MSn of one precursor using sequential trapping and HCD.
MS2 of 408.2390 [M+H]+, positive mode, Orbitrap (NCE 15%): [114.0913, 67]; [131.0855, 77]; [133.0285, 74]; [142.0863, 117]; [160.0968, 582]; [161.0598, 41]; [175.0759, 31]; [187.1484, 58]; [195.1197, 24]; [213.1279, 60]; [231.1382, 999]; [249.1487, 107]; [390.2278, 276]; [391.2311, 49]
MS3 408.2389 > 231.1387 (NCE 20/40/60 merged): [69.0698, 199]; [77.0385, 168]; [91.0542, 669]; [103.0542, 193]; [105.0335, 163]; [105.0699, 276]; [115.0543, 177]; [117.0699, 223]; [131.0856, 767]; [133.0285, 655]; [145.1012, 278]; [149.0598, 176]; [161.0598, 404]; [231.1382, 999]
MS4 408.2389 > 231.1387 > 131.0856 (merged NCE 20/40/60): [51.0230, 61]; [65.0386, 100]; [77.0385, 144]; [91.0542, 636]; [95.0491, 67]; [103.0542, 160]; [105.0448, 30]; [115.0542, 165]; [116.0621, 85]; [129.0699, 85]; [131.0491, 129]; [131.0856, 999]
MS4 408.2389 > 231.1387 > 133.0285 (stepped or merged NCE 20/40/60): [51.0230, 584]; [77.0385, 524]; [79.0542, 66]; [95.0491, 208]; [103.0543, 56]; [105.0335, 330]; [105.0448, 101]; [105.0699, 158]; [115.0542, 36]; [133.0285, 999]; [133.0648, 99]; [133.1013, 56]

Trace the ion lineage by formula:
C22H34NO6+ -(C7H15NO4)-> C15H19O2+ -(C5H8O2)-> C10H11+
C22H34NO6+ -(C7H15NO4)-> C15H19O2+ -(C7H14)-> C8H5O2+
Question: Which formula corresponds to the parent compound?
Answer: C22H33NO6
Question: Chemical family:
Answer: Organoheterocyclic compounds > Naphthofurans
Question: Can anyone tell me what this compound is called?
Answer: Berkedrimane B
Question: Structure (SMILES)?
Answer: C1(=O)OCC2(O)C1=CCC1C(C)(C)CCC(OC(=O)C(NC(C)=O)C(C)C)C12C
Question: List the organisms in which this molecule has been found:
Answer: Penicillium solitum
